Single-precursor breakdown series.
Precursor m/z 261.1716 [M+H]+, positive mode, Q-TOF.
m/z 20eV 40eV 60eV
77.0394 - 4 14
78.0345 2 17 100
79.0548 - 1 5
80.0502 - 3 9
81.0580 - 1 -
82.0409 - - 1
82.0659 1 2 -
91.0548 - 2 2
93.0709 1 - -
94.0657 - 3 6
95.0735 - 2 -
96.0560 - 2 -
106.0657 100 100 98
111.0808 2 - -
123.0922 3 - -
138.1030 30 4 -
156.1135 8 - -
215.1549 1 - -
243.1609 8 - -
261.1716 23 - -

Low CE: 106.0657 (C7H8N+) most intense. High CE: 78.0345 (C5H4N+) most intense.
Question: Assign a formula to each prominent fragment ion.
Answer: 138.1030 C7H12N3+, 106.0657 C7H8N+, 78.0345 C5H4N+, 77.0394 C6H5+
Question: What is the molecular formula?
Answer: C14H20N4O
Question: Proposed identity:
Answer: 3-methyl-1-{1-[(1S)-1-(pyridin-2-yl)ethyl]-1H-1,2,3-triazol-4-yl}butan-2-ol
Question: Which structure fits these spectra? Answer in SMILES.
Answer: CC(C)C(O)Cc1cn(C(C)c2ccccn2)nn1
